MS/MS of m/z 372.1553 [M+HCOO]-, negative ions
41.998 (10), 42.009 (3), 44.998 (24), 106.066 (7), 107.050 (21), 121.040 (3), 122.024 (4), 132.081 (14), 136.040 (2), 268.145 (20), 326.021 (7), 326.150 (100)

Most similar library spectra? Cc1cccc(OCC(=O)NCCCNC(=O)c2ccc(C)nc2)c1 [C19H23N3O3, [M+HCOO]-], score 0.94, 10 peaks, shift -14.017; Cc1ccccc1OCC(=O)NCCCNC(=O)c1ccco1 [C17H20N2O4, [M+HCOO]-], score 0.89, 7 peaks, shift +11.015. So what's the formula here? C18H21N3O3. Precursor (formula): C19H22N3O5-. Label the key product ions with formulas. 326.150 C18H20N3O3-, 268.145 C16H18N3O-, 132.081 C9H10N-, 122.024 C6H4NO2-, 107.050 C7H7O-, 106.066 C7H8N-, 41.998 CNO-. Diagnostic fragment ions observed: 41.998 = cyanate. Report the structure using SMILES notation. c1(C)ccc(OCC(=O)NCCCNC(=O)c2cccnc2)cc1. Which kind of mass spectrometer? Orbitrap ID-X. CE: stepped or merged NCE 15/20/60.
